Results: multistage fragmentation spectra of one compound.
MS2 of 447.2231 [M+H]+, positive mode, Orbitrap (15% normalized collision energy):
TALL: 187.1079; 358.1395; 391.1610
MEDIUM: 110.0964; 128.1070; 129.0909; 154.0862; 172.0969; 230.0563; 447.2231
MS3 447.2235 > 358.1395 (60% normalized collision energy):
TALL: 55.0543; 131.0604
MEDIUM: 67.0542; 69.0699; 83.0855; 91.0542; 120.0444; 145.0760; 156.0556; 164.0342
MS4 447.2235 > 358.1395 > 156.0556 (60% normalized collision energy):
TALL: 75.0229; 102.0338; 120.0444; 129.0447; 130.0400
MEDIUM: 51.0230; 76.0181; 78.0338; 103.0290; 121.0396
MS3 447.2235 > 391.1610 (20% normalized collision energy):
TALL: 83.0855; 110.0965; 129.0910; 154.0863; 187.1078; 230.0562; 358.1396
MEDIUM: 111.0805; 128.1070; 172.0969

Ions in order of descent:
C22H31N4O6+ -(C4H11NO)-> C18H20N3O5+ -(C9H14O5)-> C9H6N3+
C22H31N4O6+ -(C4H8)-> C18H23N4O6+
Molecular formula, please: C22H30N4O6
Molecular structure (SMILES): CC(C)(C)OC(=O)Nc1ccc(-c2cc(C(=O)NCCCCCCC(=O)NO)no2)cc1
